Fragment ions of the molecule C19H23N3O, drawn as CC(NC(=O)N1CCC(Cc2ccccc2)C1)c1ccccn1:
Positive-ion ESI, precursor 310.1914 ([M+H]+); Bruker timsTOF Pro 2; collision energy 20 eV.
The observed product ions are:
masses = [149.072,162.128,106.066,310.192]
heights = [1.00,0.59,0.13,0.04]
CCS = 178.6
